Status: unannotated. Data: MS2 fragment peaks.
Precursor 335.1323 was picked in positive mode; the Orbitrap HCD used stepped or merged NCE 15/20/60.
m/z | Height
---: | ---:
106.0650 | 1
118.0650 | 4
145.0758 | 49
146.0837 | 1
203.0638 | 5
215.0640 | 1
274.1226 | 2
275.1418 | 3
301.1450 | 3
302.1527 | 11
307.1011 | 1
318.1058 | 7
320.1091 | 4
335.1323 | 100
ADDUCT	[M+H]+
FORMULA	C19H18N4S
SMILES	Cc1ccc2nc(CSc3nc4c(cc3C#N)CCCC4)[nH]c2c1
